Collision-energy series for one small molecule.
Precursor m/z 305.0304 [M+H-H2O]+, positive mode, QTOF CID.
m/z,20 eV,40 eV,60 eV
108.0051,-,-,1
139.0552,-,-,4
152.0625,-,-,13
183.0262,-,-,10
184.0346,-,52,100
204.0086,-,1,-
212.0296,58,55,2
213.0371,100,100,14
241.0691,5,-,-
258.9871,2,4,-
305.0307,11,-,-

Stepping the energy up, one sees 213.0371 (C13H9OS+) lose its lead to 184.0346 (C12H8S+).
FRAGMENTS: 213.0371 C13H9OS+, 212.0296 C13H8OS+, 184.0346 C12H8S+, 183.0262 C12H7S+
FORMULA: C15H14O4S2
SMILES: CCS(=O)(=O)c1ccc(Sc2ccccc2C(=O)O)cc1
